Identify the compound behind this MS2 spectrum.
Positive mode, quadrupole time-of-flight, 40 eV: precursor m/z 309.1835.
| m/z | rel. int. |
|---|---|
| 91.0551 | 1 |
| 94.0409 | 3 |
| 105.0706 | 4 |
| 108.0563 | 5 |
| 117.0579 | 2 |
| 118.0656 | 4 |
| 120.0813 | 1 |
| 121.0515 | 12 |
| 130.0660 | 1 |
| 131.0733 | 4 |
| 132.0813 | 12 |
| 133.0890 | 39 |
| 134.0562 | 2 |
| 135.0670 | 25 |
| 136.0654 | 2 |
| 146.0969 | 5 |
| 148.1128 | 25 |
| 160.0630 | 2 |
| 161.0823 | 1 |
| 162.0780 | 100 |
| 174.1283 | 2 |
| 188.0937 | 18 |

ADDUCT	[M+H]+
NEUTRAL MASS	308.1749
PRECURSOR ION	C17H21N6+
FRAGMENTS	188.0937 C9H10N5+; 162.0780 C7H8N5+; 148.1128 C10H14N+; 133.0890 C9H11N+; 132.0813 C9H10N+
FORMULA	C17H20N6
RDBE	11
GROUPS	aniline nitrogen; benzene ring; piperazine
SMILES	Cc1cccc(N2CCN(c3nccn4cnnc34)CC2)c1C
